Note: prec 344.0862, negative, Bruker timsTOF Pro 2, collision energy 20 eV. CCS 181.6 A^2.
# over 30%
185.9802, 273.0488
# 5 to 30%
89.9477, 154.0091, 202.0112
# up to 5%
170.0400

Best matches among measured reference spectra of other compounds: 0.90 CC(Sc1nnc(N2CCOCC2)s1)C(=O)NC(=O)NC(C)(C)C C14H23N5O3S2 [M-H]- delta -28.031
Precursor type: [M-H]-
Deduce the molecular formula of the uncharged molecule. C12H19N5O3S2
Elemental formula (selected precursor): C12H18N5O3S2-
What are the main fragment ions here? 273.0488 C9H13N4O2S2-; 202.0112 C6H8N3OS2-; 185.9802 C5H4N3OS2-
What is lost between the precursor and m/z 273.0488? C3H5NO
Sum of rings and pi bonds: 6
SMILES: CCNC(=O)NC(=O)C(C)Sc1nnc(N2CCOCC2)s1
Compound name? 3-ethyl-1-(2-{[5-(morpholin-4-yl)-1,3,4-thiadiazol-2-yl]sulfanyl}propanoyl)urea
